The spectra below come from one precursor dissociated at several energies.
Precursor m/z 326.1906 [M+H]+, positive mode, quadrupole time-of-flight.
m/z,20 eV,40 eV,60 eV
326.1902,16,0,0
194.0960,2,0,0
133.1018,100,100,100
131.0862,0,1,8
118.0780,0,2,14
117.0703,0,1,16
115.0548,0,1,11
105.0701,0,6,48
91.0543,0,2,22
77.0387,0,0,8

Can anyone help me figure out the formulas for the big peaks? 133.1018 C10H13+, 118.0780 C9H10+, 117.0703 C9H9+, 115.0548 C9H7+, 105.0701 C8H9+, 91.0543 C7H7+
What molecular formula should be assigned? C16H27N3O2S
Which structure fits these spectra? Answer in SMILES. Cc1cc(C)c(CN2CCCC(CNS(N)(=O)=O)C2)c(C)c1
Substance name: N-({1-[(2,4,6-trimethylphenyl)methyl]piperidin-3-yl}methyl)aminosulfonamide
